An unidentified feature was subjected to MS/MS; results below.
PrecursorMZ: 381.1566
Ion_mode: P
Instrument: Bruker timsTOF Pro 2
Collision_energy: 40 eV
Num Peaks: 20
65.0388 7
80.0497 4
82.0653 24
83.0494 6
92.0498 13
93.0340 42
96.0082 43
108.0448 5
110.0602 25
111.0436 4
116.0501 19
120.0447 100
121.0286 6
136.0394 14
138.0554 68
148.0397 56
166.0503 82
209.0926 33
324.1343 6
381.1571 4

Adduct [M+H]+ -> M = 381.1566 - 1.0073 = 380.1493 Da
With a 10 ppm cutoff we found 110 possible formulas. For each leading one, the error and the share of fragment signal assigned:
C13H20N10O2S +0.5 ppm, 100%
C17H21FN4O5 -0.7 ppm, 100%
C18H25N2O5P -2.1 ppm, 100%
C20H20N4O4 +2.3 ppm, 100%
Fragment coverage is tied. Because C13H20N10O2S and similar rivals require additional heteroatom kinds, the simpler C20H20N4O4 is chosen (+2.3 ppm; RDBE 13).
What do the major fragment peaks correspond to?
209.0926 C10H13N2O3+, loss of C10H8N2O
166.0503 C8H8NO3+, loss of C12H13N3O
148.0397 C8H6NO2+, loss of C12H15N3O2
138.0554 C7H8NO2+, loss of C13H13N3O2
120.0447 C7H6NO+, loss of C13H15N3O3
96.0082 C4H2NO2+, loss of C16H19N3O2
93.0340 C6H5O+, loss of C14H16N4O3
Proposed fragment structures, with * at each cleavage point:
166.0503 *C(=O)c1ncoc1C1CCCO1
138.0554 *c1ncoc1C1CCCO1
96.0082 *C(=O)c1ncoc1*
Verdict: 4-({2-oxo-4-[5-(oxolan-2-yl)-1,3-oxazole-4-carbonyl]piperazin-1-yl}methyl)benzonitrile, formula C20H20N4O4, SMILES N#Cc1ccc(CN2CCN(C(=O)c3ncoc3C3CCCO3)CC2=O)cc1.
